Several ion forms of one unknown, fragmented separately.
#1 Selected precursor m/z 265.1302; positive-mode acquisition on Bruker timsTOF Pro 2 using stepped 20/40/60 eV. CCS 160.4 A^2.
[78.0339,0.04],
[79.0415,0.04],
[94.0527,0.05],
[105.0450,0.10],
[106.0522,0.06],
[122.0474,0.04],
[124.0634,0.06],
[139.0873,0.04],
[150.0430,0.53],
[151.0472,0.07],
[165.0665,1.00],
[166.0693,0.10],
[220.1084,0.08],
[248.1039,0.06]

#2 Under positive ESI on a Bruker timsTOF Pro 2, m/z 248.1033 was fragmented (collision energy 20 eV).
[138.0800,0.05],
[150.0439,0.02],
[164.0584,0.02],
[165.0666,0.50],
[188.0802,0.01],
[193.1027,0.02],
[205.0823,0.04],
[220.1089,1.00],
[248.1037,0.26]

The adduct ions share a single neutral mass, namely 264.1229 from 265.1302 as [M+H]+; 264.1226 from 248.1033 as [M+H-NH3]+.
Formula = C12H16N4O3
Fragments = from the [M+H-NH3]+ precursor, 220.1089 C11H14N3O2+; 165.0666 C8H9N2O2+; 138.0800 C7H10N2O+
Smiles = COc1ncc(C)cc1NC(=O)NC1(C(N)=O)CC1
Name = 1-{[(2-methoxy-5-methylpyridin-3-yl)carbamoyl]amino}cyclopropane-1-carboxamide
